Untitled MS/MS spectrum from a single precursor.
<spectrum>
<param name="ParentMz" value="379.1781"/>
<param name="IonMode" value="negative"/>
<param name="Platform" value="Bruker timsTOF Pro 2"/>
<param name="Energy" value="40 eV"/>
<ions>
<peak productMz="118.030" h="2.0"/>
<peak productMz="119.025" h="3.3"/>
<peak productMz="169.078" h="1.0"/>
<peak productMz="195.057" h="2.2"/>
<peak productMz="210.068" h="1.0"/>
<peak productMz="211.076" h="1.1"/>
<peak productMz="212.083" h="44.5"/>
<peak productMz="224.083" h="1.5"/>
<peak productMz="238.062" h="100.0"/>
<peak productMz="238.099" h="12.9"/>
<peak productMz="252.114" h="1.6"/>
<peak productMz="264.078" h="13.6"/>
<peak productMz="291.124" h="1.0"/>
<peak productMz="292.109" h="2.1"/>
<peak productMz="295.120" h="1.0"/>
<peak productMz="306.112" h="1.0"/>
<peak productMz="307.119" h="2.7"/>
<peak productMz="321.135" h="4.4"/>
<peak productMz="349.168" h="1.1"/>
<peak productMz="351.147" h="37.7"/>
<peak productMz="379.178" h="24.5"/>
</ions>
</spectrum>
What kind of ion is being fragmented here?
[M-H]-
Mass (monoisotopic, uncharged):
380.1848
Ion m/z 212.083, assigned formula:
C12H10N3O-
Proposed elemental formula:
C21H24N4O3
Total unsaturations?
12
Suggested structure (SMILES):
c1(NC(=O)c2cccc(NC(=O)C3(N4CCOCC4)CCC3)c2)ccccn1
